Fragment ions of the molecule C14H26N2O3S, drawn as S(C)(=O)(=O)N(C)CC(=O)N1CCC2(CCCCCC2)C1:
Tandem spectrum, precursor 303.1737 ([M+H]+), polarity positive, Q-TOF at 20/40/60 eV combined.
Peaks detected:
# HIGH (30-100%)
303.174; 182.155
# MID (5-30%)
122.028; 260.132; 154.160; 225.196; 95.086
# LOW (0-5%)
81.070
